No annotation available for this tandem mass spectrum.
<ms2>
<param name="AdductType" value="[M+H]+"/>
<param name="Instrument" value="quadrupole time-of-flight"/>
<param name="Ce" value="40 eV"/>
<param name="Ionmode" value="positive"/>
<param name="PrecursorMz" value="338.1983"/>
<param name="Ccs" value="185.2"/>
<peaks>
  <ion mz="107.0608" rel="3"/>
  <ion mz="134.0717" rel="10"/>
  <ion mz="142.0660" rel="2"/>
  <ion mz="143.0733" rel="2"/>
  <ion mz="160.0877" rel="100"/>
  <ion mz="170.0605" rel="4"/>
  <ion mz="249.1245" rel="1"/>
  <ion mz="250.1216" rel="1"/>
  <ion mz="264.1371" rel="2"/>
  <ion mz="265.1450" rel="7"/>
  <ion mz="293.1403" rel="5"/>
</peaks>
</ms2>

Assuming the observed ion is [M+H]+, M is 338.1983 - 1.0073 = 337.1910 Da.
Neutral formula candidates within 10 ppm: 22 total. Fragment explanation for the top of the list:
C16H24FN5O2 -1.1 ppm, 90%
C19H23N5O +2.3 ppm, 100%
C17H28N3O2P -2.6 ppm, 95%
C18H28ClN3O -3.2 ppm, 93%
C18H27NO5 +6.2 ppm, 91%
Taking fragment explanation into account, C19H23N5O ranks highest (+2.3 ppm; RDBE 11).
Going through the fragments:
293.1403 C17H17N4O+, loss of dimethylamine or ethylamine (C2H7N)
265.1450 C16H17N4+, loss of C3H7NO
160.0877 C9H10N3+, loss of C10H14N2O
134.0717 C7H8N3+, loss of C12H16N2O
Fragment-to-structure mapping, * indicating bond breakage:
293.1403 *C(=O)c1ccc(NCc2cn3c(C)cc(C)nc3n2)cc1C
265.1450 *c1ccc(NCc2cn3c(C)cc(C)nc3n2)cc1C
160.0877 *Cc1cn2c(C)cc(C)nc2n1
We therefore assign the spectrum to Cc1cc(C)n2cc(CNc3ccc(C(=O)N(C)C)c(C)c3)nc2n1, a compound of formula C19H23N5O.
